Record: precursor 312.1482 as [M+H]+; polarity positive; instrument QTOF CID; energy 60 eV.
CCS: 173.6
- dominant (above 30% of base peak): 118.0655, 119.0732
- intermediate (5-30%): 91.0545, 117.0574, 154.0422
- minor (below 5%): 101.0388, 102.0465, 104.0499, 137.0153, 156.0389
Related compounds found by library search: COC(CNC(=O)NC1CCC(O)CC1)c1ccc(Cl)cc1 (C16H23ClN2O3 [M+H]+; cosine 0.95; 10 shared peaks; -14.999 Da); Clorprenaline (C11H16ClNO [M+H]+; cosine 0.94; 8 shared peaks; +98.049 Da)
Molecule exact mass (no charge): 311.1401
Formula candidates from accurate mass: C10H19F2N5O4 (+1.3 ppm), C15H22ClN3O2 (+2.8 ppm), C14H22N3O3P (+3.4 ppm); 28 CHNOPSFCl formulas within 10 ppm
Which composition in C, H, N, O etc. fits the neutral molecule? C15H22ClN3O2
Index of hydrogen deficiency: 6
Candidate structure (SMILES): C1CN(C(CNC(=O)NCC)c2ccc(Cl)cc2)CCO1
